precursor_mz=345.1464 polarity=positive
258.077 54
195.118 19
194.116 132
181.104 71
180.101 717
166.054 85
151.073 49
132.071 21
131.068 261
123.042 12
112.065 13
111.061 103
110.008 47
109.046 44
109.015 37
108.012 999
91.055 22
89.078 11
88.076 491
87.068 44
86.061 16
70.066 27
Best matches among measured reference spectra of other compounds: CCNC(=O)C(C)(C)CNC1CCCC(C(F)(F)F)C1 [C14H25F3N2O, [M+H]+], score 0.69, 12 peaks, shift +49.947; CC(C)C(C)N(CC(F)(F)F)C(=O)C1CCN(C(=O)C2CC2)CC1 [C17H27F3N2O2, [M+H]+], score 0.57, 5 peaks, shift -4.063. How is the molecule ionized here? [M+H]+. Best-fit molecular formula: C13H23F3N2O3S. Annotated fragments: 180.101 C8H13F3N+; 108.012 C2H6NO2S+; 88.076 C4H10NO+. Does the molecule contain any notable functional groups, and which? secondary amine, sulfonamide, morpholine, trifluoromethyl. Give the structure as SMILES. C1CN(S(=O)(=O)CCNC2CCC(C(F)(F)F)CC2)CCO1. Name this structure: N-[2-(morpholine-4-sulfonyl)ethyl]-4-(trifluoromethyl)cyclohexan-1-amine. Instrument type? Bruker timsTOF Pro 2. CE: 40 eV. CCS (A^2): 177.9.
